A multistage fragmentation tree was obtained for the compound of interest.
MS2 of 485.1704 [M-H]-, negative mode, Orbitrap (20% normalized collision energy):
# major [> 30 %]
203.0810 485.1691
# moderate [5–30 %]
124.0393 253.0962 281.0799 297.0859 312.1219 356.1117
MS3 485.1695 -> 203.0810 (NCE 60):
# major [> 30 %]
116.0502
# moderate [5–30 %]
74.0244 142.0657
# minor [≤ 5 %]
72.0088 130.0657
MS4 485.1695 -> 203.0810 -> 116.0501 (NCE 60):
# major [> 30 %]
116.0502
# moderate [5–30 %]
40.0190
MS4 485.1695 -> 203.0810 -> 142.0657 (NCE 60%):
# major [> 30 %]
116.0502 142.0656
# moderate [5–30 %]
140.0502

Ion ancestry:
C28H25N2O6- -(C17H14O4)-> C11H11N2O2- -(C3H5NO2)-> C8H6N-
C28H25N2O6- -(C17H14O4)-> C11H11N2O2- -(CH3NO2)-> C10H8N-
What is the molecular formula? C28H26N2O6. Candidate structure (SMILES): o1c(C)c(C)c2cc3c(C)c(CCC(=O)NC(Cc4c[nH]c5ccccc45)C(=O)O)c(=O)oc3cc12. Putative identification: EiM07-28450.
